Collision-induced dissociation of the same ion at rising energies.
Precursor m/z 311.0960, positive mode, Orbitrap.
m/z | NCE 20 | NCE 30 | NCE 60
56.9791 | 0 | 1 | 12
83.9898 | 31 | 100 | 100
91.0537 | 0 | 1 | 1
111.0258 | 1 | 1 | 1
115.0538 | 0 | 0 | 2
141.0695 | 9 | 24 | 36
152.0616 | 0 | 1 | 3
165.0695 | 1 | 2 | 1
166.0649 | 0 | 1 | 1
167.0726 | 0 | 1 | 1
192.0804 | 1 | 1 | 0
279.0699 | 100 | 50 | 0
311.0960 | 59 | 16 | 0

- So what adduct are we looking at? [M+H]+
- Assign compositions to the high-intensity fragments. 279.0699 C15H11N4S+; 141.0695 C11H9+
- Candidate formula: C16H14N4OS
- Tentative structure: COCc1nnc2sc(Cc3cccc4ccccc34)nn12
- Annotated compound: 3-(methoxymethyl)-6-(naphthalen-1-ylmethyl)-[1,2,4]triazolo[3,4-b][1,3,4]thiadiazole
